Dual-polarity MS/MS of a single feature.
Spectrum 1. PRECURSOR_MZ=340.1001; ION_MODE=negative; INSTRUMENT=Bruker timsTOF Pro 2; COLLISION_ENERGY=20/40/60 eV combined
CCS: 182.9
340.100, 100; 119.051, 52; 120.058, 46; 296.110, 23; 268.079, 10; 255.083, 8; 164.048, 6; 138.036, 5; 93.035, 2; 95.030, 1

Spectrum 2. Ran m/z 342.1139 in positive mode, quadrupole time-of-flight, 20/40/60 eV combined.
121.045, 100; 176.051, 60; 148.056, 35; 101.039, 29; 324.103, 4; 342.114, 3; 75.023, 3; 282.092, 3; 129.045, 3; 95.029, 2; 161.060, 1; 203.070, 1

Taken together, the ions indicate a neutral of 341.1074 from 340.1001 as [M-H]-, 341.1066 from 342.1139 as [M+H]+.
formula: C19H16FNO4
fragments: from the [M-H]- precursor, 296.110 C18H15FNO2-, 268.079 C16H11FNO2-, 164.048 C9H8O3-, 120.058 C8H8O-, 119.051 C8H7O-
smiles: O=C(O)CCc1ccc(OCc2coc(-c3cccc(F)c3)n2)cc1
